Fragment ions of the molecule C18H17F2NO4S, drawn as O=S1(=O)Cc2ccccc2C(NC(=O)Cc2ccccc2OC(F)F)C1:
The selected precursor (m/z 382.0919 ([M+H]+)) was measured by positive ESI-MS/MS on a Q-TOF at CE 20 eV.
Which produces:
strong (>30%): 117.071 135.045 157.046 [C8H7F2O+] 162.056 181.032 [C9H9O2S+] 182.062 362.087 [C18H17FNO4S+]
medium (5-30%): 119.050 198.059 202.068 228.050 382.092 [C18H18F2NO4S+]
Collision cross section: 180.9
